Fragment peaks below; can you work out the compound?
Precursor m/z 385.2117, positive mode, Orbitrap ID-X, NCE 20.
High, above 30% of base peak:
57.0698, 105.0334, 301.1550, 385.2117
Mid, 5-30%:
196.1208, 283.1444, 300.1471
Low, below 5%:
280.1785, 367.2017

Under [M+H]+, neutral M equals 385.2117 - 1.0073 = 384.2044 Da.
Mass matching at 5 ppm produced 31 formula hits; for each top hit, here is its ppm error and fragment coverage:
C22H28N2O4 -1.3 ppm, 100%
C16H29N6O3P +1.4 ppm, 100%
C15H25FN8O3 +2.8 ppm, 98%
Result: C22H28N2O4 (-1.3 ppm, RDBE 10). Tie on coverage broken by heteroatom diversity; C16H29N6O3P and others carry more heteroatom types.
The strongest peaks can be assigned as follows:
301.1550 C17H21N2O3+, loss of C5H8O
283.1444 C17H19N2O2+, loss of C5H10O2
196.1208 C10H16N2O2+, loss of C12H13O2
105.0334 C7H5O+, loss of C15H24N2O3; benzoyl
57.0698 C4H9+, loss of C18H20N2O4; butyl cation
Product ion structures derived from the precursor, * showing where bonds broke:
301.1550 *Nc1cc(OCC)c(NC(=O)c2ccccc2)cc1OCC
196.1208 *Nc1cc(OCC)c(N*)cc1OCC
105.0334 *C(=O)c1ccccc1
57.0698 *C(C)(C)C
Everything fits N(C(=O)c1ccccc1)c1cc(OCC)c(NC(=O)C(C)(C)C)cc1OCC, a C22H28N2O4 molecule.
